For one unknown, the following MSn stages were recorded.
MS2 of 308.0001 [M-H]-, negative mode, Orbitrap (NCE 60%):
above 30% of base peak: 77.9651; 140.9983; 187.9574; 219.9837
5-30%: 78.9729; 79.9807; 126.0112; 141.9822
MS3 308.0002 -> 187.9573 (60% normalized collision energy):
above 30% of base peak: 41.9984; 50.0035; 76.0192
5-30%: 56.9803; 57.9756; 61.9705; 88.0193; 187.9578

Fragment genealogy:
C10H11ClNO6S- -(C4H8O4)-> C6H3ClNO2S-
Q: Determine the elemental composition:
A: C10H12ClNO6S
Q: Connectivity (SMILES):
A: COc1cc(Cl)ccc1S(=O)(=O)NCC(O)C(=O)O
